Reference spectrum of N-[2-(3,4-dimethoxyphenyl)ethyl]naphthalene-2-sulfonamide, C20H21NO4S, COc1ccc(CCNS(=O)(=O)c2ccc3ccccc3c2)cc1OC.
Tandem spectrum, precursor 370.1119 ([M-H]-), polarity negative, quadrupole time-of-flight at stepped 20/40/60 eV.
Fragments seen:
370.1124 999 C20H20NO4S-
121.0295 400 C7H5O2-
191.0175 196 C10H7O2S-
136.0531 163 C8H8O2-
127.0555 116 C10H7-
206.0285 97 C10H8NO2S-
142.0664 80 C10H8N-
93.0353 50 C6H5O-
143.0505 24
Collision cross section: 191.4
